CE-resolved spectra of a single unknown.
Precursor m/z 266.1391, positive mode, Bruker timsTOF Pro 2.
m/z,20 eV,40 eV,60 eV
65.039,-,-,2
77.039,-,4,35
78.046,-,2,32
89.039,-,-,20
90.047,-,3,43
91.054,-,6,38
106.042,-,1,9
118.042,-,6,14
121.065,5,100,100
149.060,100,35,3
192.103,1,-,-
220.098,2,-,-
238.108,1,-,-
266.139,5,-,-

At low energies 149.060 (C9H9O2+) dominates the spectrum; 121.065 (C8H9O+) does so at high energies.
Q: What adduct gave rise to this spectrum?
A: [M+H]+
Q: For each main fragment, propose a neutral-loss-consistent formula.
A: 149.060 C9H9O2+; 121.065 C8H9O+; 118.042 C8H6O+; 91.054 C7H7+; 90.047 C7H6+; 89.039 C7H5+; 78.046 C6H6+; 77.039 C6H5+
Q: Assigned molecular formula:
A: C14H19NO4
Q: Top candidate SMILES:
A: CCOCC(=O)N(C)Cc1ccc(C(=O)OC)cc1
